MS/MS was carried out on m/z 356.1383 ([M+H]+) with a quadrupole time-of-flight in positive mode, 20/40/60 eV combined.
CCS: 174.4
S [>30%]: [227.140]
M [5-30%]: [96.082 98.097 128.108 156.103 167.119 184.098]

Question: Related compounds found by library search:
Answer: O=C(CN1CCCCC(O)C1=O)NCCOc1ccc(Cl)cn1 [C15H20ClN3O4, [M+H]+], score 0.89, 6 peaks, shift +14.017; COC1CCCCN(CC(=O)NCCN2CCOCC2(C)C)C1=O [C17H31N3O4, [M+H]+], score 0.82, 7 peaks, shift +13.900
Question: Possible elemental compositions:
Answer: C17H18ClN7 (-0.6 ppm), C16H22ClN3O4 (+3.2 ppm), C17H25NO3S2 (+9.7 ppm); 71 CHNOPSFCl formulas within 10 ppm
Question: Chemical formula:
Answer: C16H22ClN3O4
Question: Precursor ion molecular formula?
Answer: C16H23ClN3O4+
Question: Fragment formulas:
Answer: 227.140 C11H19N2O3+; 128.108 C7H14NO+; 96.082 C6H10N+
Question: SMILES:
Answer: COC1CCCCN(CC(=O)NCCOc2ncccc2Cl)C1=O
Question: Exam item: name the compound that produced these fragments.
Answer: N-{2-[(3-chloropyridin-2-yl)oxy]ethyl}-2-(3-methoxy-2-oxoazepan-1-yl)acetamide
